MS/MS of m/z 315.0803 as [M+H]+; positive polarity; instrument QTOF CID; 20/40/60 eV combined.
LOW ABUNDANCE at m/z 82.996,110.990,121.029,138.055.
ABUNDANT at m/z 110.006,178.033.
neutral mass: 314.0725
candidate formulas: C16H11F5O (+0.1 ppm), C16H14N2O3S (+1.6 ppm), C21H11FO2 (-4.1 ppm), C13H18N2O3S2 (-9.1 ppm); 68 CHNOPSFCl formulas within 10 ppm
formula: C16H14N2O3S
fragments: 178.033 C9H8NOS+
smiles: Cc1oc(-c2ccsc2)nc1COc1ccc(C(N)=O)cc1
name: 4-{[5-methyl-2-(thiophen-3-yl)-1,3-oxazol-4-yl]methoxy}benzamide
